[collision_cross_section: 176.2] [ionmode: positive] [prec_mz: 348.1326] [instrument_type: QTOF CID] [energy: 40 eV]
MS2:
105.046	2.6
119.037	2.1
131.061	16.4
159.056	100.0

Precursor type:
[M+H]+
Mass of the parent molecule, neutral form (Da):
347.1245
Deduce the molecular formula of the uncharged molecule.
C18H16F3N3O
Major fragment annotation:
159.056 C9H7N2O+
Inferred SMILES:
Cc1nc(C(=O)N(C)Cc2cccc(C(F)(F)F)c2)c2ccccn12
